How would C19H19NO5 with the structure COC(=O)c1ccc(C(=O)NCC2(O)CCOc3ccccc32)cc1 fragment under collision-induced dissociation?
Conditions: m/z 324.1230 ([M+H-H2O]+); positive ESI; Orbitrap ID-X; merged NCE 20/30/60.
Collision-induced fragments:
103.018 (11), 117.070 (5), 135.044 (16), 145.065 (19), 153.054 (5), 163.039 (100), 188.027 (10), 324.123 (25)
